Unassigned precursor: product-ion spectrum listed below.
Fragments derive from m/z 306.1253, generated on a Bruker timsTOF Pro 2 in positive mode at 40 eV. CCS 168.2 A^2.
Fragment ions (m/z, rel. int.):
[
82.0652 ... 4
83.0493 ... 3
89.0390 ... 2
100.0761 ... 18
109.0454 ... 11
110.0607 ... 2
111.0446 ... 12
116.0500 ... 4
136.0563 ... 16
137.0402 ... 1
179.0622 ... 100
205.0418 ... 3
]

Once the [M+H]+ adduct is accounted for, M = 306.1253 - 1.0073 = 305.1180 Da.
Elemental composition C15H16FN3O3 (+1.5 ppm, RDBE 9), picked from 41 formulas within 10 ppm.
Fragment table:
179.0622 C9H8FN2O+, loss of C6H9NO2
136.0563 C8H7FN+, loss of C7H10N2O3
111.0446 C6H7O2+, loss of C9H10FN3O
109.0454 C7H6F+, loss of C8H11N3O3; fluorobenzyl
100.0761 C5H10NO+, loss of C10H7FN2O2
Fragment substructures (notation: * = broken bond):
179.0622 *Nc1nc(-c2ccccc2F)co1
111.0446 *C(=O)CCCCC(*)=O
100.0761 *CCCCC(N)=O
Verdict: NC(=O)CCCCC(=O)Nc1nc(-c2ccccc2F)co1 (formula C15H16FN3O3).
